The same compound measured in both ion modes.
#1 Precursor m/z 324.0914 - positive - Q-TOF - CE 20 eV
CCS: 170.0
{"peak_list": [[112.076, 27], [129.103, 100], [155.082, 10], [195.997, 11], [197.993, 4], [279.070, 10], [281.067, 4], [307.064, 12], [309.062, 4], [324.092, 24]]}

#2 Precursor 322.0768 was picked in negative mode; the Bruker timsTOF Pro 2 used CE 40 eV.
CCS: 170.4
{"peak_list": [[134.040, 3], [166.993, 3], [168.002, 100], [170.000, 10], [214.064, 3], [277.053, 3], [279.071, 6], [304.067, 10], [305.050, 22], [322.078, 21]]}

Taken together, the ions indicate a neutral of 323.0841 from 324.0914 as [M+H]+, 323.0841 from 322.0768 as [M-H]-.
1. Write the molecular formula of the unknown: C15H15ClFN3O2
2. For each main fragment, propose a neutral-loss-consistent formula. from the [M-H]- precursor, 305.050 C15H11ClFN2O2-; 304.067 C15H12ClFN3O-; 279.071 C14H13ClFN2O-; 168.002 C8H4ClFN-
3. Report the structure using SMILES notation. C1(C(N)=O)CCN(C(=O)c2[nH]c3ccc(F)cc3c2Cl)CC1
